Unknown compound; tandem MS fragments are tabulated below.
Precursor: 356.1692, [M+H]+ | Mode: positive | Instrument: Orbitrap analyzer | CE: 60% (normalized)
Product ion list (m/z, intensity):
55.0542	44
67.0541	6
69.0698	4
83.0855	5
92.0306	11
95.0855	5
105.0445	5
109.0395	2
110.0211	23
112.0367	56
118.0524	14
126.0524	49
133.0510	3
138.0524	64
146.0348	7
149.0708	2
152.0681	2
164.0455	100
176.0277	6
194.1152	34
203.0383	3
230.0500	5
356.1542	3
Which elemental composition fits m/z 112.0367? C3H5F3N+
Formula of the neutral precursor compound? C16H20F3N5O
Structure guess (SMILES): CC(NC(=O)c1cc2ncccn2n1)C1CCN(CC(F)(F)F)CC1
